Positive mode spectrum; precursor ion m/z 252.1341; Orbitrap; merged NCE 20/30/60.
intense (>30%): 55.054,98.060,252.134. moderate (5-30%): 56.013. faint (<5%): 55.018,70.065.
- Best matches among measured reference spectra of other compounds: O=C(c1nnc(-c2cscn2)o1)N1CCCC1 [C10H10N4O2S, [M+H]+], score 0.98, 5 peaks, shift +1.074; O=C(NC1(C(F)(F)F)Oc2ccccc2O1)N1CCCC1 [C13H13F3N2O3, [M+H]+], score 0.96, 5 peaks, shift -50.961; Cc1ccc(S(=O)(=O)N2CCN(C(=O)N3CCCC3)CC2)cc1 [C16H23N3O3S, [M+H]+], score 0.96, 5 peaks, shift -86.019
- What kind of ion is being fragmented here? [M+H]+
- Formula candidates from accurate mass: C10H19F2N3S (+0.2 ppm), C12H17N3O3 (-0.7 ppm), C7H18ClN7O (+2.7 ppm)
- What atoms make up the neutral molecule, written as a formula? C12H17N3O3
- What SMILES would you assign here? O=C(c1nnc(C2CCOCC2)o1)N1CCCC1
